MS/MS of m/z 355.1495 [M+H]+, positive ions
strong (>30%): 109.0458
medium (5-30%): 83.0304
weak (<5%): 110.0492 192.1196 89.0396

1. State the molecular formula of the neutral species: C17H23FN2O3S
2. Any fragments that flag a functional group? 109.0458 = fluorobenzyl
3. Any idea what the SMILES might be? O=C(NC1CCS(=O)(=O)C1)C1CCCN(Cc2cccc(F)c2)C1
4. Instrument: Bruker timsTOF Pro 2
5. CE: 60 eV
6. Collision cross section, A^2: 186.2
